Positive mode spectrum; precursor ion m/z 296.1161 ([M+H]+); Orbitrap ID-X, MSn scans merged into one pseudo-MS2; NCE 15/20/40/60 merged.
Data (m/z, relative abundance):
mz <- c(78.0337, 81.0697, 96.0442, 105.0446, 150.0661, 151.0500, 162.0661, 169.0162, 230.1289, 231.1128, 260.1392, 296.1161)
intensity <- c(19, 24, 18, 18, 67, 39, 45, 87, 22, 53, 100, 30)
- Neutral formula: C14H18ClN3O2
- Propose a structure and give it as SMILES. C1CC2(CCO1)CCN2C(=O)Nc1cncc(Cl)c1C
